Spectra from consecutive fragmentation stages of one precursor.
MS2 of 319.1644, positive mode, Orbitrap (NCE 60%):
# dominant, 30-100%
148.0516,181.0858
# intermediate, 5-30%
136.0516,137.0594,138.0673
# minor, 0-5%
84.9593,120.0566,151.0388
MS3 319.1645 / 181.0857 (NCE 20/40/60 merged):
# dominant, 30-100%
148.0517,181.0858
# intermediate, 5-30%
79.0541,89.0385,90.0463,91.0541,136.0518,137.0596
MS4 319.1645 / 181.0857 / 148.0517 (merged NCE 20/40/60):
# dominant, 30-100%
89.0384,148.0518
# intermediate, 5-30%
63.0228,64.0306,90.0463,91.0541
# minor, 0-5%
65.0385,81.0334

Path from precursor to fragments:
C17H23N2O4+, minus C7H10N2O gives C10H13O3+, minus CH5O gives C9H8O2+
Precursor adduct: [M+H]+. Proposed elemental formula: C17H22N2O4. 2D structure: COc1cc(CNCCOc2ccccn2)cc(OC)c1OC.
